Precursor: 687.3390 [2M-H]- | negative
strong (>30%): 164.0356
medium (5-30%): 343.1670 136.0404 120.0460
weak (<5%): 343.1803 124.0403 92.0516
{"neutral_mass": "344.1736", "formula": "C19H24N2O4", "groups": "amide; methoxy; benzene ring; pyridine", "smiles": "COc1c(C)cc(CN(C)C(=O)Cn2c(C)cc(O)cc2=O)cc1C", "instrument": "Bruker timsTOF Pro 2", "collision_energy": "60 eV", "ccs": "258.6"}
